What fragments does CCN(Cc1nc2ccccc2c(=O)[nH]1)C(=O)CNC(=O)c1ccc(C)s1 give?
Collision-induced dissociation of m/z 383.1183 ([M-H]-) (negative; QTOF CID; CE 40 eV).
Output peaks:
"mz","I"
"145.0410","0.10"
"180.0125","0.05"
"202.0990","1.00"
Ion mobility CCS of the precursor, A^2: 192.3
